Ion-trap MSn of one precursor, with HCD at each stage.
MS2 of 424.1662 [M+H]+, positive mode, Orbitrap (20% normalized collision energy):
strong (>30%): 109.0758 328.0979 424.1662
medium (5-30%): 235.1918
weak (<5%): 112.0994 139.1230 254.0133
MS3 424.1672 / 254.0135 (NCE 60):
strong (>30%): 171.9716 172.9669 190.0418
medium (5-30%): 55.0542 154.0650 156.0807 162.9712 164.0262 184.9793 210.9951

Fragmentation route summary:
C20H28Cl2N5O+, minus C8H18N4 gives C12H10Cl2NO+
FORMULA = C20H27Cl2N5O
SMILES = CCn1ccnc1CN1CCCN(C(C)C(=O)Nc2cccc(Cl)c2Cl)CC1
NAME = N-(2,3-dichlorophenyl)-2-{4-[(1-ethyl-1H-imidazol-2-yl)methyl]-1,4-diazepan-1-yl}propanamide
